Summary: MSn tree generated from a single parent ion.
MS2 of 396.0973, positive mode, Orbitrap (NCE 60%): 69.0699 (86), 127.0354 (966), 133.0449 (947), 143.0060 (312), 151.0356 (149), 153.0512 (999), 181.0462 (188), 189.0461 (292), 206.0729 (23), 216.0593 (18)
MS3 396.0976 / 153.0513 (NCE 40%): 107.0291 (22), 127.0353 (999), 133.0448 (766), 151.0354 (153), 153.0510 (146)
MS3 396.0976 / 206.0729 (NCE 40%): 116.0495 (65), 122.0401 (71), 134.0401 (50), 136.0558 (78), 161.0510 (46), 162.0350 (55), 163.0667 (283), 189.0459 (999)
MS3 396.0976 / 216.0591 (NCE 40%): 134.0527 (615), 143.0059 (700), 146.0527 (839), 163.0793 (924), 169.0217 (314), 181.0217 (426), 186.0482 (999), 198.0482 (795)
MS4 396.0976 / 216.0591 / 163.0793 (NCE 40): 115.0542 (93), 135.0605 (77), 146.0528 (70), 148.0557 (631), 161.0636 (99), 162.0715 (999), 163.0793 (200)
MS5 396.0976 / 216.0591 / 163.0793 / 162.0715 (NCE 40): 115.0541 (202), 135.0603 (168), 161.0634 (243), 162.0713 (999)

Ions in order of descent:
C20H18ClF3NO2+, minus C11H11ClFNO2 gives C9H7F2+
C20H18ClF3NO2+, minus C8H5F3O2 gives C12H13ClN+
C20H18ClF3NO2+, minus C10H6F2O gives C10H12ClFNO+, minus ClH2O gives C10H10FN+, minus H gives C10H9FN+
adduct	[M+H]+
formula	C20H17ClF3NO2
smiles	O=C(NC1CCOC1c1ccc(Cl)c(F)c1)C1CC1c1c(F)cccc1F
